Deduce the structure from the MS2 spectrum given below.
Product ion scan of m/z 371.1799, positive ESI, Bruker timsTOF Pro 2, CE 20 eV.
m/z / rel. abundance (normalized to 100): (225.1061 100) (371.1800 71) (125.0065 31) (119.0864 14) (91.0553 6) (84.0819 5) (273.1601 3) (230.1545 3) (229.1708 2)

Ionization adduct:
[M+H]+
Anyone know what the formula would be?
C21H26N2O2S
Present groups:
amide; benzene ring; piperidine; thiophene
Putative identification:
5-methyl-N-[1-(2-phenylbutanoyl)piperidin-4-yl]thiophene-2-carboxamide
Connectivity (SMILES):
CCC(C(=O)N1CCC(NC(=O)c2ccc(C)s2)CC1)c1ccccc1
